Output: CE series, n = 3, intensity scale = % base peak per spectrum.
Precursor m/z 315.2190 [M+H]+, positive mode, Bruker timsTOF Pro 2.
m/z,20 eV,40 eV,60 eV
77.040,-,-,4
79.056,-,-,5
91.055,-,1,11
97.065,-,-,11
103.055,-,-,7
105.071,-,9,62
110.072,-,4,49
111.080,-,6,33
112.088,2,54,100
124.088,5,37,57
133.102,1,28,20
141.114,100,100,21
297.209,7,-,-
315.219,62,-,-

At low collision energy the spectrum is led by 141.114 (C6H13N4+); at high energy, 112.088 (C5H10N3+) takes over.
Proposed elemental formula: C18H26N4O. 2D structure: CCc1ccc(C(C)CC(=O)NCC(C)c2nncn2C)cc1. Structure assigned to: 3-(4-ethylphenyl)-N-[2-(4-methyl-4H-1,2,4-triazol-3-yl)propyl]butanamide.
